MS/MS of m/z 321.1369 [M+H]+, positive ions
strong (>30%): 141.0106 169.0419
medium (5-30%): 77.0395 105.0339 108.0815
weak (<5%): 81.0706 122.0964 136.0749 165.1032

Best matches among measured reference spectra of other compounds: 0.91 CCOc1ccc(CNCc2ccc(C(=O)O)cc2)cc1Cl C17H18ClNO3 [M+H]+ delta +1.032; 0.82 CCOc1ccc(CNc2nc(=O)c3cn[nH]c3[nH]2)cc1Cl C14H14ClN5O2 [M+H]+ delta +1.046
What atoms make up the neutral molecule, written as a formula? C17H21ClN2O2
Q: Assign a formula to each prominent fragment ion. 169.0419 C9H10ClO+; 141.0106 C7H6ClO+; 108.0815 C7H10N+; 105.0339 C7H5O+; 77.0395 C6H5+
Are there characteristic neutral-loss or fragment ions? 77.0395 = phenyl
Functional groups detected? amide, nitrile, benzene ring, aryl chloride
Which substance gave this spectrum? N-[(3-chloro-4-ethoxyphenyl)methyl]-1-cyanocyclohexane-1-carboxamide
Putative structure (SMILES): CCOc1ccc(CNC(=O)C2(C#N)CCCCC2)cc1Cl
Instrument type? Bruker timsTOF Pro 2
Collision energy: 20/40/60 eV combined
CCS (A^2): 261.1
